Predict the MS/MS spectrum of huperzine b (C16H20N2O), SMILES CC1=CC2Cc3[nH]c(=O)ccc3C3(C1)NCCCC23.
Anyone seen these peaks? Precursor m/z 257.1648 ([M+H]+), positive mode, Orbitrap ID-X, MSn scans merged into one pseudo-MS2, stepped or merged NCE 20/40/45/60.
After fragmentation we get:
       m/z norm. int.        ion
================================
  257.1648        100 C16H21N2O+
  240.1384         54  C16H18NO+
  198.0913         42  C13H12NO+
  212.1071         33  C14H14NO+
  146.0600         30    C9H8NO+
  160.0756         25  C10H10NO+
  180.0808         16   C13H10N+
  152.0620         13
